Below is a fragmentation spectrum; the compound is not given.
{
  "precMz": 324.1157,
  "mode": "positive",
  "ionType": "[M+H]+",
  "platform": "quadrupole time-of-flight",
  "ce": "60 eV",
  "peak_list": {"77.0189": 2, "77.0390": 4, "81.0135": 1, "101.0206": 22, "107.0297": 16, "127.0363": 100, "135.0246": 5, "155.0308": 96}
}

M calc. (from [M+H]+): 324.1157 - 1.0073 = 323.1084 Da
Taking C15H15F2N3O3 from the 56 candidates at 10 ppm (+0.9 ppm error, RDBE 9).
Breaking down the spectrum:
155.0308 C8H5F2O+, loss of C7H11N3O2
135.0246 C8H4FO+, loss of C7H12FN3O2
127.0363 C7H5F2+, loss of C8H11N3O3
107.0297 C7H4F+, loss of C8H12FN3O3
77.0390 C6H5+, loss of C9H11F2N3O3; phenyl
Putative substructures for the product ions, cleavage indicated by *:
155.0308 *C(=O)c1c(F)ccc(C)c1F
127.0363 *c1c(F)ccc(C)c1F
Solution: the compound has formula C15H15F2N3O3 and SMILES Cc1ccc(F)c(C(=O)N2CCC(c3n[nH]c(=O)o3)CC2)c1F.
